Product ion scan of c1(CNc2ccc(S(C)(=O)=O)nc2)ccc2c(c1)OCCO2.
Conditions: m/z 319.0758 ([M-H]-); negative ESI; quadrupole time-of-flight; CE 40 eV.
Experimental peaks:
|Peak|mass/charge|Int.|annotation|
|:-:|:-:|:-:|:-:|
|1|63.963|2|O2S-|
|2|78.984|16|CH3O2S-|
|3|91.030|10|C5H3N2-|
|4|109.030|5|C6H5O2-|
|5|134.024|14|C7H4NO2-|
|6|135.043|6||
|7|156.012|23|C6H6NO2S-|
|8|173.044|3||
|9|173.047|3||
|10|184.063|29||
|11|211.051|9|C12H7N2O2-|
|12|212.058|40|C12H8N2O2-|
|13|223.027|3||
|14|227.046|9||
|15|240.092|100|C14H12N2O2-|
|16|255.078|27||
|17|256.084|32||
|18|263.052|6|C12H11N2O3S-|
|19|291.043|29|C13H11N2O4S-|
|20|319.079|6|C15H15N2O4S-|
